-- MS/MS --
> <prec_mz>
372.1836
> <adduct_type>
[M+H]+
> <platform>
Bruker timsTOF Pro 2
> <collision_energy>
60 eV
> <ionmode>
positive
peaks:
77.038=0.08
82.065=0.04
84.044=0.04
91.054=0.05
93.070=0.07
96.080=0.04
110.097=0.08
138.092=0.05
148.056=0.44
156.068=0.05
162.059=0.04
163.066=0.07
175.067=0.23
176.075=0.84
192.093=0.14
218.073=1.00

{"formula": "C19H22FN5O2", "smiles": "C1(=O)CCC(NC(=O)NCc2ccc(-n3ccnc3)c(F)c2)C(C2CC2)N1"}
